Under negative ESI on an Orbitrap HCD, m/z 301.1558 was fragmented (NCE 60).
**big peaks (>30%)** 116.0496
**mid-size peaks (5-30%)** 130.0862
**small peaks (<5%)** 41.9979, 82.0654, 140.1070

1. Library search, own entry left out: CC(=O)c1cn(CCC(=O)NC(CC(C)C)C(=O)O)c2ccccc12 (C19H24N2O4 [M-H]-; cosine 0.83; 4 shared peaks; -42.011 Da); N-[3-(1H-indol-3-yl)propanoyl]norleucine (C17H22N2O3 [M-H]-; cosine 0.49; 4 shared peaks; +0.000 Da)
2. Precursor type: [M-H]-
3. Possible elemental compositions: C17H22N2O3 (+0.1 ppm), C8H24FN6O3P (-0.3 ppm), C12H25F3N2OS (-3.0 ppm); 12 CHNOPSFCl formulas within 5 ppm
4. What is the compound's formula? C17H22N2O3
5. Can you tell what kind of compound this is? Carboxylic acids and derivatives / Amino acids, peptides, and analogues
6. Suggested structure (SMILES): C(CC(C)C)(NC(=O)CCn1ccc2ccccc21)C(=O)O
